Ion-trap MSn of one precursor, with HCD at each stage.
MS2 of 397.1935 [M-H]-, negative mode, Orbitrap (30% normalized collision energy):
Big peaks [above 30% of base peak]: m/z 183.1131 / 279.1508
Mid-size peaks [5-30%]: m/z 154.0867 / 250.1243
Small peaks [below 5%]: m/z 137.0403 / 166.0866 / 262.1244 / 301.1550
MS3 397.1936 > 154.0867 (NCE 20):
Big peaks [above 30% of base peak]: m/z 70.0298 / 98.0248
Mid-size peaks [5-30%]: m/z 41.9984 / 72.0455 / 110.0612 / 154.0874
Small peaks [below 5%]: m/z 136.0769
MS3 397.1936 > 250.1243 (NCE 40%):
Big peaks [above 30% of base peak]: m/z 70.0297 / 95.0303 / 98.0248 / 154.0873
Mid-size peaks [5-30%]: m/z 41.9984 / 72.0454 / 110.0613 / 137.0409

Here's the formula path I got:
C23H26FN2O3- -(C15H14FNO)-> C8H12NO2-
C23H26FN2O3- -(C9H9NO)-> C14H17FNO2-
Q: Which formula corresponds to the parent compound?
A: C23H27FN2O3
Q: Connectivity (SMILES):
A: CC(O)(CNC(=O)C1CCCN(C(=O)Cc2ccccc2)C1)c1ccc(F)cc1
